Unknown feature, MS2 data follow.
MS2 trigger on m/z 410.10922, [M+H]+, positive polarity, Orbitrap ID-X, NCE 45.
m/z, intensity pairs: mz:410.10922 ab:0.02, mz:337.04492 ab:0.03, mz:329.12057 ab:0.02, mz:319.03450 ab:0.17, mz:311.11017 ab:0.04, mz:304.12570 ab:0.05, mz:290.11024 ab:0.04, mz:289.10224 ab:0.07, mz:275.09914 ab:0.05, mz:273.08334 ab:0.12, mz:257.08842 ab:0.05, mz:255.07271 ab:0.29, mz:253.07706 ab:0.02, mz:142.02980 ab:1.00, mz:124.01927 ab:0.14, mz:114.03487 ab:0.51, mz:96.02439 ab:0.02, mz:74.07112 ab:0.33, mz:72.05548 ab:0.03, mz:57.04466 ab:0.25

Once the [M+H]+ adduct is accounted for, M = 410.10922 - 1.0073 = 409.1019 Da.
Formula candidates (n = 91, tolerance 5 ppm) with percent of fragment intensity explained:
C17H17F2N5O3S -0.2 ppm, 100%
C18H21FN3O3PS -1.4 ppm, 99%
C13H21F5N3O2PS +1.8 ppm, 100%
C12H18ClF2N9OS +1.9 ppm, 98%
Candidate C17H17F2N5O3S preferred (-0.2 ppm, RDBE 11); candidates such as C13H21F5N3O2PS achieve the same coverage only with more heteroatom kinds.
Top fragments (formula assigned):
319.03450 C15H9F2N2O2S+, loss of C2H9N3O
255.07271 C15H9F2N2+, loss of C2H9N3O3S
124.01927 C6H3FNO+, loss of C11H15FN4O2S
74.07112 C2H8N3+, loss of C15H10F2N2O3S
57.04466 C2H5N2+, loss of C15H13F2N3O3S
Fragment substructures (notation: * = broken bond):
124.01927 *C(=O)c1ccc(F)cn1
74.07112 *N=C(N)N(*)C
What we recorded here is Verubecestat, with formula C17H17F2N5O3S and SMILES CN1C(N)=NC(C)(c2cc(NC(=O)c3ccc(F)cn3)ccc2F)CS1(=O)=O.
Any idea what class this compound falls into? Benzenoids > Benzene and substituted derivatives > Anilides
